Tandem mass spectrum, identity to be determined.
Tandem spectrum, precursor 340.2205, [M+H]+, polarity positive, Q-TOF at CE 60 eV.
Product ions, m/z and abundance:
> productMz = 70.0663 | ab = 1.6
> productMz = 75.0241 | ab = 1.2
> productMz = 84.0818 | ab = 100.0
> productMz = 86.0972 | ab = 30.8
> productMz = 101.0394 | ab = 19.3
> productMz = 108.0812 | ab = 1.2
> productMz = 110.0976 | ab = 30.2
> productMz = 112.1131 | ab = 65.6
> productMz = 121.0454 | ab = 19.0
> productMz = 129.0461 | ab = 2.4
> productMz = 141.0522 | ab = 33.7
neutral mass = 339.2122
precursor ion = C18H28F2N3O+
fragments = 141.0522 C8H7F2+; 112.1131 C7H14N+; 110.0976 C7H12N+; 86.0972 C5H12N+; 84.0818 C5H10N+
formula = C18H27F2N3O
rdbe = 6
groups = tertiary amine, urea, benzene ring, pyrrolidine, aryl fluoride
smiles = CCN(CCCN1CCCC1)C(=O)NCCc1ccc(F)cc1F
